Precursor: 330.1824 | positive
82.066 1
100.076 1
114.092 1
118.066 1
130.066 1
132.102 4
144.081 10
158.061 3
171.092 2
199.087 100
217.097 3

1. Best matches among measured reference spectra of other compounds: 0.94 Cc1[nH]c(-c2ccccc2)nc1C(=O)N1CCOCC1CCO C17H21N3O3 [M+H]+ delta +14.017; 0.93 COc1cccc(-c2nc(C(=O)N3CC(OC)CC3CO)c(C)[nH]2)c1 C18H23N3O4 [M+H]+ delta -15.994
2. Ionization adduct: [M+H]+
3. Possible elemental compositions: C10H25ClFN7O2 (+2.7 ppm), C18H23N3O3 (+3.6 ppm), C16H20FN7 (-3.9 ppm); 34 CHNOPSFCl formulas within 10 ppm
4. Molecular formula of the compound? C18H23N3O3
5. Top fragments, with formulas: 199.087 C12H11N2O+, 132.102 C6H14NO2+
6. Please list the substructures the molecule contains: amide; alcohol; methoxy; benzene ring; pyrrolidine; imidazole
7. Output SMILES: COC1CC(CO)N(C(=O)c2nc(-c3cccc(C)c3)[nH]c2C)C1
8. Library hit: [(2S,4R)-4-methoxy-1-[5-methyl-2-(3-methylphenyl)-1H-imidazole-4-carbonyl]pyrrolidin-2-yl]methanol
9. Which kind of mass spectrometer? Bruker timsTOF Pro 2
10. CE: 40 eV
